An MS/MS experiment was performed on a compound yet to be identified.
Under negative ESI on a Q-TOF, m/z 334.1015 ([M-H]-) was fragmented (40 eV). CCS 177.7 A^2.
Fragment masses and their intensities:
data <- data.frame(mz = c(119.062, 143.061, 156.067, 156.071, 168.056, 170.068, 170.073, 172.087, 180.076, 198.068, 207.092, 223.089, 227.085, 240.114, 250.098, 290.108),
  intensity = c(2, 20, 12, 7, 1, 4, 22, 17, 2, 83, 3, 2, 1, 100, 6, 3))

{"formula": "C16H15F2N3O3", "smiles": "c1cc(CNC(=O)C2C(C)C2(F)F)cc(-n2ccc(C(=O)O)n2)c1"}
